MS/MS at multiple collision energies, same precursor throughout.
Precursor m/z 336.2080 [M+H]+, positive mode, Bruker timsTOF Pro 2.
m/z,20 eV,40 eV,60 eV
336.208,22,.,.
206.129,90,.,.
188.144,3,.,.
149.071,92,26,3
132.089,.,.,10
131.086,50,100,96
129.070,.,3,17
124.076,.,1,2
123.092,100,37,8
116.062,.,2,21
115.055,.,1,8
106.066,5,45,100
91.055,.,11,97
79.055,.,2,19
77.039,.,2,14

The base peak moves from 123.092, C7H11N2+, at the lowest energy to 106.066, C7H8N+, at the highest.
1. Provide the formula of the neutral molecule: C21H25N3O
2. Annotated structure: c1(C)cccc(CNC(=O)N(C2CC2)C2CCCc3ccccc32)n1
3. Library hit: 1-cyclopropyl-3-[(6-methylpyridin-2-yl)methyl]-1-(1,2,3,4-tetrahydronaphthalen-1-yl)urea
